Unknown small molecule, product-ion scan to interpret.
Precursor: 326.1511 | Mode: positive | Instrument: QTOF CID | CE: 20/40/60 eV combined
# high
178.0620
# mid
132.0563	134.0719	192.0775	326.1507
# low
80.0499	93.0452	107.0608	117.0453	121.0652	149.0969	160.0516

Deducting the [M+H]+ adduct from the precursor gives 326.1511 - 1.0073 = 325.1438 Da.
36 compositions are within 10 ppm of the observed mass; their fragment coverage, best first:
C15H20FN3O4 +0.1 ppm, 100%
C16H24NO4P -1.4 ppm, 100%
C11H19N9OS +1.5 ppm, 100%
C17H24ClNO3 -2.0 ppm, 100%
C18H19N3O3 +3.6 ppm, 100%
Coverage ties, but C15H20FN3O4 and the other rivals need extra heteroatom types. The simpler C18H19N3O3 is right (+3.6 ppm; RDBE 11).
The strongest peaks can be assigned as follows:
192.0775 C9H10N3O2+, loss of C9H10O
178.0620 C8H8N3O2+, loss of C10H12O
134.0719 C7H8N3+, loss of C11H12O3
132.0563 C7H6N3+, loss of C11H14O3
Product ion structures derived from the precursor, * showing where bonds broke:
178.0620 *OC(=O)c1cnc2c(c1)ncn2C
134.0719 *c1cnc2c(c1)ncn2C
132.0563 *c1cnc2c(c1)ncn2C
With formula C18H19N3O3, the structure that explains the spectrum is COc1ccccc1CC(C)OC(=O)c1cnc2c(c1)ncn2C.
